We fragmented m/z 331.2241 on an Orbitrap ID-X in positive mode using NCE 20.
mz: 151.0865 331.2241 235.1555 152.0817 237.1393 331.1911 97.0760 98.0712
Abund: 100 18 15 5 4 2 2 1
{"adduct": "[M+H]+", "candidate_formulas": "C17H26N6O (0.0 ppm), C9H28ClFN10 (-0.8 ppm), C17H34N2S2 (+1.5 ppm), C16H30N2O5 (+4.1 ppm); 10 CHNOPSFCl formulas within 5 ppm", "formula": "C17H26N6O", "smiles": "C(C)n1cnnc1C1CCCCN1C(=O)CCn1nc(C)cc1C", "name": "3-(3,5-DIMETHYL-1H-PYRAZOL-1-YL)-1-[2-(4-ETHYL-4H-1,2,4-TRIAZOL-3-YL)PIPERIDIN-1-YL]PROPAN-1-ONE"}
